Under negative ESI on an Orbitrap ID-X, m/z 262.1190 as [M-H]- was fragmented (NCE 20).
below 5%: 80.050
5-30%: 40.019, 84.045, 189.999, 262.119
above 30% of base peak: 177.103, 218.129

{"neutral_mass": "263.1270", "formula": "C13H17N3O3", "fragments": "218.129 C12H16N3O-, 84.045 C4H6NO-, 80.050 C5H6N-, 40.019 C2H2N-", "neutral_losses": "CO2 (carbon dioxide) to 218.129", "groups": "carboxylic acid, amide, piperidine, pyrazole", "smiles": "O=C(O)c1cc(C2CCN(C(=O)C3CC3)CC2)[nH]n1"}
